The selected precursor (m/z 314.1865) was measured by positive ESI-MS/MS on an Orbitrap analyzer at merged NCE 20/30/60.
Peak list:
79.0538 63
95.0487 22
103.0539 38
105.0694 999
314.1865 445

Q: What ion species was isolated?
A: [M+H]+
Q: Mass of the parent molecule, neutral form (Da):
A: 313.1790
Q: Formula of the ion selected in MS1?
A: C18H24N3O2+
Q: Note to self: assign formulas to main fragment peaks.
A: 105.0694 C8H9+; 103.0539 C8H7+; 79.0538 C6H7+
Q: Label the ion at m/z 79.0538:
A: C6H7+
Q: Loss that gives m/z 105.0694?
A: C10H15N3O2
Q: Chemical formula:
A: C18H23N3O2
Q: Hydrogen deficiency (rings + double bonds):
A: 9
Q: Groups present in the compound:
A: amide; benzene ring; pyrazole
Q: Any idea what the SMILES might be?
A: Cc1ccccc1Cn1nc(C)c(NC(=O)C2CCCO2)c1C
